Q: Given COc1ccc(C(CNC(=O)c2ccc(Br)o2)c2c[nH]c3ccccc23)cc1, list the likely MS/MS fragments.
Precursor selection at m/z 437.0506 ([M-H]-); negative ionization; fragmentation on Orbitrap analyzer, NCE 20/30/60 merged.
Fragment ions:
41.9979 <77%> [CNO-]
78.9181 <100%> [Br-]
187.9336 <31%> [C5H3BrNO2-]
220.0751 <20%> [C15H10NO-]
234.0578 <7%>
437.0479 <34%> [C22H18BrN2O3-]
